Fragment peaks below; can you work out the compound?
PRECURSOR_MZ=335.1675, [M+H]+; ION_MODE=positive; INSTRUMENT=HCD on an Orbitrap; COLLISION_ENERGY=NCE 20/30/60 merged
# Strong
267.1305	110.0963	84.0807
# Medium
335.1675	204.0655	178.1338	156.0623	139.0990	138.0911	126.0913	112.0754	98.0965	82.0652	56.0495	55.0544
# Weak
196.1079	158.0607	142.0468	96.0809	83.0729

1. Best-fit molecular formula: C17H20F2N4O
2. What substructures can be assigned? amide, tertiary amine, benzene ring, piperidine, pyrazole, aryl fluoride
3. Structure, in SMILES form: CC(C(=O)Nc1ccc(F)c(F)c1)N1CCCC(n2cccn2)C1
